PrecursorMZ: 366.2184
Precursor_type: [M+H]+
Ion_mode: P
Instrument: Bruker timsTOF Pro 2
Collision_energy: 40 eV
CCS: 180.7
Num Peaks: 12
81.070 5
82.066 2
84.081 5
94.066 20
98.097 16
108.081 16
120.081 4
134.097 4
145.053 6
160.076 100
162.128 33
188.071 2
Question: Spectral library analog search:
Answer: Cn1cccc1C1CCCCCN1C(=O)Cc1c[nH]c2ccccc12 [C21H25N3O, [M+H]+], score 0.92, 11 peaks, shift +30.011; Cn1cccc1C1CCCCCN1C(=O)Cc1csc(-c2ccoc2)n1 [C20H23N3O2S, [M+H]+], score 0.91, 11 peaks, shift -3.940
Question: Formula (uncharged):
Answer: C22H27N3O2
Question: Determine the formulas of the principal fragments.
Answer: 162.128 C11H16N+; 160.076 C10H10NO+; 145.053 C9H7NO+; 108.081 C7H10N+; 98.097 C6H12N+; 94.066 C6H8N+; 84.081 C5H10N+; 81.070 C6H9+
Question: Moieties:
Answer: amide; methoxy; benzene ring; indole
Question: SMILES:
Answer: COc1ccc2[nH]cc(CC(=O)N3CCCCCC3c3cccn3C)c2c1
Question: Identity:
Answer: 2-(5-methoxy-1H-indol-3-yl)-1-[2-(1-methyl-1H-pyrrol-2-yl)azepan-1-yl]ethan-1-one
